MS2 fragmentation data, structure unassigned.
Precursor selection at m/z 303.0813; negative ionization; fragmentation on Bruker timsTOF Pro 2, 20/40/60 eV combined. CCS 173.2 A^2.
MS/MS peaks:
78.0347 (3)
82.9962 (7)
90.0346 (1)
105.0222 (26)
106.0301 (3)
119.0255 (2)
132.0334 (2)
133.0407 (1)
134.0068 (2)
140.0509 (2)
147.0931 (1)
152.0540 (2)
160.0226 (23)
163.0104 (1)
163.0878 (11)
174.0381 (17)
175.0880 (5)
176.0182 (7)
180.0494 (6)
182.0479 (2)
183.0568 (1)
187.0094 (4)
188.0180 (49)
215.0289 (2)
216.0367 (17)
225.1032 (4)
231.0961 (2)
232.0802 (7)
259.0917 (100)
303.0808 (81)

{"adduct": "[M-H]-", "formula": "C15H16N2O3S", "smiles": "CC(C)N(Cc1cccs1)C(=O)c1cccc(C(=O)O)n1"}
